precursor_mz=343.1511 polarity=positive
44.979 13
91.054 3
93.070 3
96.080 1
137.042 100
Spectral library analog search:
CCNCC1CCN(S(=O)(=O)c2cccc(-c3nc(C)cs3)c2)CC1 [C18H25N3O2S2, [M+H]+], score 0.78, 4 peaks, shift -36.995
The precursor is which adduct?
[M+H]+
Candidate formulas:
C16H26N2O2S2 (+0.7 ppm), C12H22F3N4O2P (+1.7 ppm), C14H27ClO7 (-2.1 ppm), C9H24ClN8O2P (-3.0 ppm), C21H23FOS (-4.5 ppm); 32 CHNOPSFCl formulas within 5 ppm
Which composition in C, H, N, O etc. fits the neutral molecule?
C16H26N2O2S2
What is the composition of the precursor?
C16H27N2O2S2+
For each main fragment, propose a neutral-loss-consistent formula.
137.042 C8H9S+; 44.979 CHS+
Give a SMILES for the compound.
CCS(=O)(=O)NCC1CCN(Cc2ccccc2SC)CC1
MS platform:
Orbitrap ID-X
Energy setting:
45% (normalized)
